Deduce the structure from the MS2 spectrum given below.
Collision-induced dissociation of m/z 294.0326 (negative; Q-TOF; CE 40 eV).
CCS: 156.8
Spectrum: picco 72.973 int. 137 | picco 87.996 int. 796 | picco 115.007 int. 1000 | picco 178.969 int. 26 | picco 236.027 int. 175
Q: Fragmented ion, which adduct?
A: [M-H]-
Q: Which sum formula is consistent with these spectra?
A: C9H14ClN3O4S
Q: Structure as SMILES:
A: c1(Cl)cnn(C)c1S(=O)(=O)N(CC(=O)O)C(C)C
